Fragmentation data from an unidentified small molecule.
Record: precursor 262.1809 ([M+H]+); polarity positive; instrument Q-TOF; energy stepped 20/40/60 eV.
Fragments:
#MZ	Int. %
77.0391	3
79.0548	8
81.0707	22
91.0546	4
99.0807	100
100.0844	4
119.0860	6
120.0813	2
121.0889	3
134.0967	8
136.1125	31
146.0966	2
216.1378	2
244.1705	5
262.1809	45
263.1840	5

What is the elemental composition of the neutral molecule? C16H23NO2
Can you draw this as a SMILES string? Cc1cc(C)c(NC(=O)C2CC(C)CCO2)c(C)c1
